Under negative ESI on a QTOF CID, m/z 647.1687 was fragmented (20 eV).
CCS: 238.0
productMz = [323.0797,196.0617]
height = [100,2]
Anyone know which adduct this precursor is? [2M-H]-
Neutral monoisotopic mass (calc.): 324.0877
Provide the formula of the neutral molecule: C15H17ClN2O4
Calculated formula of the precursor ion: C30H33Cl2N4O8-
Deduced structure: CC(CNC(=O)C1CC(=O)N(c2ccccc2Cl)C1)C(=O)O
